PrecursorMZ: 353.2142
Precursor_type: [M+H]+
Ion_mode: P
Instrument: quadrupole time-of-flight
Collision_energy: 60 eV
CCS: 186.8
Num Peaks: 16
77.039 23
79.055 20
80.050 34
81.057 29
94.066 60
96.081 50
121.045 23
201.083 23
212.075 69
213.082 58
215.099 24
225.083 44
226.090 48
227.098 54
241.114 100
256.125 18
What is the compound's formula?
C21H25FN4
In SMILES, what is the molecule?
Fc1ccc(-c2ccnc(C3CCN(CC45CNCC4C5)CC3)n2)cc1
